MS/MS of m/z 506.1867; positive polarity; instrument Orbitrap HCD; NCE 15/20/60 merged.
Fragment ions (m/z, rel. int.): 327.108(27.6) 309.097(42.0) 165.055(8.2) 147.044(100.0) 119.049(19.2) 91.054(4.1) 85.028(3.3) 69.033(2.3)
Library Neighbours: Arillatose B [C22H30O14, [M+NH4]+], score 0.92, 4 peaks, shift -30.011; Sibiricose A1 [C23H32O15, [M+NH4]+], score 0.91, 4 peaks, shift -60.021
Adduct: [M+NH4]+
Formula: C21H28O13
Fragments: 327.108 C15H19O8+; 309.097 C15H17O7+; 147.044 C9H7O2+
Class: Phenylpropanoids and polyketides > Cinnamic acids and derivatives > Hydroxycinnamic acids and derivatives
Smiles: O=C(C=Cc1ccc(O)cc1)OCC1OC(OC2(CO)OC(CO)C(O)C2O)C(O)C(O)C1O
Name: alpha-D-Glucopyranoside, beta-L-fructofuranosyl 6-O-[(2E)-3-(4-hydroxyphenyl)-1-oxo-2-propen-1-yl]-
